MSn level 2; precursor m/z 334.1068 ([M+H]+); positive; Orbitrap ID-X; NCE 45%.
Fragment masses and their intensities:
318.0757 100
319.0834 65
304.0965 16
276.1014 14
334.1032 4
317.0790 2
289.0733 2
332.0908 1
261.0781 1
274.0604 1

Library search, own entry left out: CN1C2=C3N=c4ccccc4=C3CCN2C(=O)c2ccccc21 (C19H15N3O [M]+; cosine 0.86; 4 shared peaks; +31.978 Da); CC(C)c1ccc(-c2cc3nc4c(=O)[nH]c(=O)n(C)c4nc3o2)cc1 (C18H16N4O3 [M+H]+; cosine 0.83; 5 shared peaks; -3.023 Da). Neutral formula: C20H15NO4. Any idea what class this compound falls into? Alkaloids and derivatives > Benzophenanthridine alkaloids. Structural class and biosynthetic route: Alkaloids / Tyrosine alkaloids / Isoquinoline alkaloids. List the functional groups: aniline nitrogen; benzene ring. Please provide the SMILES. O1COc2ccc3c(c21)CN(C)c1c-3ccc2cc3c(cc12)OCO3. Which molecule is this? Dihydrosanguinarine. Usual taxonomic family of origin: Papaveraceae.
